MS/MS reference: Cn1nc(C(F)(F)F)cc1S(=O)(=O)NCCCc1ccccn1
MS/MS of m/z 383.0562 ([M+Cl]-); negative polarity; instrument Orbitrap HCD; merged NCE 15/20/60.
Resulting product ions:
peak_list:
  347.0793: 999
  228.0061: 278
  164.0438: 66
  149.0329: 65
  79.0297: 112
  77.9650: 151
  64.9698: 125
  63.9620: 73
